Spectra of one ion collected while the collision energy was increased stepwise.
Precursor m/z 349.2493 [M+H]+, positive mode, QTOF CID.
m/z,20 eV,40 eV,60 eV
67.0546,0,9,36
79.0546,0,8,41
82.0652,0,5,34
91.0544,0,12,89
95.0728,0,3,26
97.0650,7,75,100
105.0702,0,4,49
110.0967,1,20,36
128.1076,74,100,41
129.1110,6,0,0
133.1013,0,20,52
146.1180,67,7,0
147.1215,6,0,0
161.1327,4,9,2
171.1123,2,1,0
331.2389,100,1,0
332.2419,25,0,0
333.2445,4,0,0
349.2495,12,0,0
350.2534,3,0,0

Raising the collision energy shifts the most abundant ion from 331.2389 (C20H31N2O2+) to 97.0650 (C6H9O+).
Formula: C20H32N2O3
Smiles: CC(Cc1ccc(C(C)C)cc1)NC(=O)N(C)CC1(O)CCOCC1
